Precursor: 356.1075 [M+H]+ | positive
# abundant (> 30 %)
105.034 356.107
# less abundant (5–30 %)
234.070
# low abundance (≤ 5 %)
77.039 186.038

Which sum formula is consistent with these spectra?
C18H17N3O3S
Which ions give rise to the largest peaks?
234.070 C11H12N3OS+; 105.034 C7H5O+; 77.039 C6H5+
Structural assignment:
O=C(c1ccccc1)N1CCC(Cn2c(-c3cccs3)noc2=O)C1
Instrument:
Bruker timsTOF Pro 2
Collision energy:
20 eV
